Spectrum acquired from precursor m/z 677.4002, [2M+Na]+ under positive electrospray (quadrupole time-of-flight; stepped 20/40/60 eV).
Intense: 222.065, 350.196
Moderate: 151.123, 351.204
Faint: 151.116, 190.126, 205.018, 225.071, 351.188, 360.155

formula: C18H25N5O
groups: tertiary amine, urea, benzene ring, piperidine, pyrazole
smiles: CN(C)C1CCCN(C(=O)NCc2ccccc2-n2cccn2)C1
